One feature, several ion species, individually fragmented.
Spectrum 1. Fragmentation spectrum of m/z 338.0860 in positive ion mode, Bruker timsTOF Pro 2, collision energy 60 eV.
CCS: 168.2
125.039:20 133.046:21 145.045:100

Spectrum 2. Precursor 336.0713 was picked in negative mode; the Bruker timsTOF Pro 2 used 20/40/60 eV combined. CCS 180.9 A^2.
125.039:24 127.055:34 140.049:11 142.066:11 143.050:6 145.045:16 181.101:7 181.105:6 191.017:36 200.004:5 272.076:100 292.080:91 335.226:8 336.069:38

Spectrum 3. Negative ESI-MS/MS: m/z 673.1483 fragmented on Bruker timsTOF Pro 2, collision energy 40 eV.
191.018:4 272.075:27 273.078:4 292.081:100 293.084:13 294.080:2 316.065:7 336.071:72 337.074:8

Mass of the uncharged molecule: 337.0787 from 338.0860 as [M+H]+, 337.0786 from 336.0713 as [M-H]-, 337.0778 from 673.1483 as [2M-H]-.
{"formula": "C16H16FNO4S", "fragments": "from the [2M-H]- precursor, 336.071 C16H15FNO4S-; 316.065 C16H14NO4S-; 292.081 C15H15FNO2S-; 272.075 C15H14NO2S-; 191.018 C10H7O2S-", "smiles": "O=C(O)C1CCCN(S(=O)(=O)c2ccc3ccccc3c2F)C1", "name": "1-[(1-fluoronaphthalen-2-yl)sulfonyl]piperidine-3-carboxylic acid"}
